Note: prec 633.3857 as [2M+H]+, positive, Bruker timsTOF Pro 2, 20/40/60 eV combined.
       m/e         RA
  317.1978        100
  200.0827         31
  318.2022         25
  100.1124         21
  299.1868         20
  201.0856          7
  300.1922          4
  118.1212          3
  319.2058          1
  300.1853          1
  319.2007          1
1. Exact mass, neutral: 316.1899
2. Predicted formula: C17H24N4O2
3. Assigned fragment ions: 317.1978 C17H25N4O2+; 200.0827 C11H10N3O+; 100.1124 C6H14N+
4. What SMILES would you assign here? c1nccn1-c1cccc(CNC(=O)N(CC)CC(C)(C)O)c1
